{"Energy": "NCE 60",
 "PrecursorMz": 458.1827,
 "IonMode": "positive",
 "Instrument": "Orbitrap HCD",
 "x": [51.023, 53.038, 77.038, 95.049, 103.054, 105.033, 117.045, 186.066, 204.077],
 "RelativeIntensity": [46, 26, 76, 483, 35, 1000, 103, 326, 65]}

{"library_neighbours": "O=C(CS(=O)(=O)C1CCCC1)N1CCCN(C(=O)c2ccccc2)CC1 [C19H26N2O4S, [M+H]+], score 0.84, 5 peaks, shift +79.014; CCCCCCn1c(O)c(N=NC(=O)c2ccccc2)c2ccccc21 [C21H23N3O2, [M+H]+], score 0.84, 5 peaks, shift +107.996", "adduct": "[M+H]+", "formula": "C25H23N5O4", "diagnostic_ions": "105.033 = benzoyl, 77.038 = phenyl", "smiles": "COc1cc(NC(=O)c2nn(-c3ccccc3)nc2C)c(OC)cc1NC(=O)c1ccccc1"}
